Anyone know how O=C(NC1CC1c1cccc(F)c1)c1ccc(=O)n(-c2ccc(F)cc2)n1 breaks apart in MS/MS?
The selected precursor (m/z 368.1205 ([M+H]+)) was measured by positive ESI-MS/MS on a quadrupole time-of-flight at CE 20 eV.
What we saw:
368.121 999
350.112 34
246.068 60
234.068 45
217.041 614
191.062 45
135.061 394
123.035 34
CCS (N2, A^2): 195.5
